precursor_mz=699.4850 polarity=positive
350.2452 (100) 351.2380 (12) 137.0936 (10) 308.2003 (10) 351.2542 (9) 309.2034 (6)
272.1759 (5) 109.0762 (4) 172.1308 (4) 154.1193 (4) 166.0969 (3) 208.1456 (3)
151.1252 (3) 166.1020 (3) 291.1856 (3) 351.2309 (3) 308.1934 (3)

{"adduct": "[2M+H]+", "neutral_mass": "349.2365", "formula": "C19H31N3O3", "smiles": "Cc1nn(C(C)C)c(C)c1CC(=O)N1CCC2(CC1)CC(O)CCO2", "instrument": "Bruker timsTOF Pro 2", "collision_energy": "60 eV", "ccs": "287.6"}
